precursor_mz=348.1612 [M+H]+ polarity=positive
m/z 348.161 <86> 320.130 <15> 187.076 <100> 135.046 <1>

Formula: C19H22FNO4
Fragments: 320.130 C17H19FNO4+, 187.076 C12H11O2+
Neutral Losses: C2H4 (ethylene) to 320.130
Smiles: CCOC(=O)C(F)C1CN(C(=O)c2oc3c(C)ccc(C)c3c2C)C1
Instrument: Bruker timsTOF Pro 2
Collision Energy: 20 eV
Ccs: 185.1
